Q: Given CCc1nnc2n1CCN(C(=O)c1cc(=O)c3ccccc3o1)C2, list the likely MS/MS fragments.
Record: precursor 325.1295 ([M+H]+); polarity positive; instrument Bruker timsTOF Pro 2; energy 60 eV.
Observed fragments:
peaks = [(75.023,6),(77.039,13,"C6H5+"),(80.050,5),(89.039,100),(101.039,21,"C8H5+"),(105.035,4),(105.070,6),(110.071,19,"C5H8N3+"),(111.079,5),(121.029,23),(124.087,11,"C6H10N3+"),(147.045,10,"C9H7O2+"),(151.099,6,"C7H11N4+"),(161.061,52),(171.043,4),(173.062,10)]
CCS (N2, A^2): 182.8
